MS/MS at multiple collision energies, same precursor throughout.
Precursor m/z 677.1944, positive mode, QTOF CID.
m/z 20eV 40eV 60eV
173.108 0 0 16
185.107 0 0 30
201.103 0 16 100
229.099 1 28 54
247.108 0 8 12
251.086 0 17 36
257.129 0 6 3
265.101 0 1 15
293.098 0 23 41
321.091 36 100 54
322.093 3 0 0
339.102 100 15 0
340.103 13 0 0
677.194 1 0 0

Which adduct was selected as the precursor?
[2M+H]+
Assigned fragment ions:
247.108 C13H15N2O3+, 229.099 C13H13N2O2+, 201.103 C12H13N2O+, 185.107 C12H13N2+, 173.108 C11H13N2+
Composition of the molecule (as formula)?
C15H18N2O5S
Structure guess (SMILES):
Cc1ccc(NC(=O)C2CC2C(=O)O)cc1N1CCCS1(=O)=O
